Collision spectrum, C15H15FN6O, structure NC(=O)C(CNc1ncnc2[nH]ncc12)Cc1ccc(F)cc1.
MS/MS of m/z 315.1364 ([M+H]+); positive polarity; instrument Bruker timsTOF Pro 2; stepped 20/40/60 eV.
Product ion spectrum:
strong (>30%): 148.0623 315.1370
medium (5-30%): 109.0453 115.0545 119.0357 133.0453 135.0608 298.1103
weak (<5%): 93.0451 121.0516 137.0503 163.0558 180.0823
